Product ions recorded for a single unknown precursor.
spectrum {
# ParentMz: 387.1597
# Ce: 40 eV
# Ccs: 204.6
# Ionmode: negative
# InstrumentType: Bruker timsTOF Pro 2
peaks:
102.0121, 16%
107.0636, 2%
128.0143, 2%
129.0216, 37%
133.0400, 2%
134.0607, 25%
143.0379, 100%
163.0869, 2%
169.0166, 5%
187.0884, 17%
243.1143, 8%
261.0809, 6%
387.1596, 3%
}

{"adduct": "[M-H]-", "fragments": "243.1143 C14H15N2O2-; 187.0884 C11H11N2O-; 169.0166 C7H6ClN2O-; 143.0379 C6H8ClN2-; 134.0607 C8H8NO-; 129.0216 C5H6ClN2-", "formula": "C20H25ClN4O2", "smiles": "Cc1nn(CC(=O)NC2CCN(C(=O)c3ccc(C)cc3)CC2)c(C)c1Cl", "name": "2-(4-chloro-3,5-dimethyl-1H-pyrazol-1-yl)-N-[1-(4-methylbenzoyl)piperidin-4-yl]acetamide"}
